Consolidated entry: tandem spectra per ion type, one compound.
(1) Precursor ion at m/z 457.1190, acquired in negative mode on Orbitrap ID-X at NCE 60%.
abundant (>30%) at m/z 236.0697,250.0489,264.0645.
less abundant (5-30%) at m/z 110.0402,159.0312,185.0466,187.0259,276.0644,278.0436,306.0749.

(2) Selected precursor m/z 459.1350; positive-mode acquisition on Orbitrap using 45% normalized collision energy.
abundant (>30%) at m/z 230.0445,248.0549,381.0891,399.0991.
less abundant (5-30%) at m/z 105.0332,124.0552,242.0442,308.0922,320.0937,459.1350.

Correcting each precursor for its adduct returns 458.1263 from 457.1190 as [M-H]-, 458.1277 from 459.1350 as [M+H]+.
Q: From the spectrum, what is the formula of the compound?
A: C26H19FN2O5
Q: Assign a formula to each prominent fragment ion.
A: from the [M-H]- precursor, 306.0749 C18H12NO4-, 278.0436 C16H8NO4-, 264.0645 C16H10NO3-, 250.0489 C15H8NO3-, 236.0697 C15H10NO2-
Q: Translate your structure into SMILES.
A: O=C(Cn1cc(C(=O)c2ccccc2)c(=O)c2cc3c(cc21)OCCO3)Nc1ccc(F)cc1
